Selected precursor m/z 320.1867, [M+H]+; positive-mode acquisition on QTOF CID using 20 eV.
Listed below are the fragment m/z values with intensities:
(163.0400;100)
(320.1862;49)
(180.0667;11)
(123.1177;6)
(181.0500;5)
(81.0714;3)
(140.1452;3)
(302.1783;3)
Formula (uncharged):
C18H25NO4
Candidate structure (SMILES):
O=C(NC(CCO)C1CCCCC1)c1ccc2c(c1)OCCO2
Name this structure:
N-(1-cyclohexyl-3-hydroxypropyl)-2,3-dihydro-1,4-benzodioxine-6-carboxamide
